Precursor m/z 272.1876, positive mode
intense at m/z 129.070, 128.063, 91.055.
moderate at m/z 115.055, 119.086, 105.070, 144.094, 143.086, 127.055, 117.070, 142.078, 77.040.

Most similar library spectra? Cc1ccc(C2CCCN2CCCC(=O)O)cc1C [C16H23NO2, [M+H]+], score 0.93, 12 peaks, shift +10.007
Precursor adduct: [M+H]+
Neutral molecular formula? C15H21N5
Report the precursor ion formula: C15H22N5+
Peak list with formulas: 144.094 C11H12+; 143.086 C11H11+; 129.070 C10H9+; 128.063 C10H8+; 119.086 C9H11+; 115.055 C9H7+; 105.070 C8H9+; 91.055 C7H7+
Fingerprint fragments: 91.055 = benzyl/tropylium; 77.040 = phenyl
Molecular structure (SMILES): Cc1cccc(C2CCCN2Cc2nnn(C)n2)c1C
Which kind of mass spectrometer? Bruker timsTOF Pro 2
Energy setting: 60 eV
CCS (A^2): 165.4
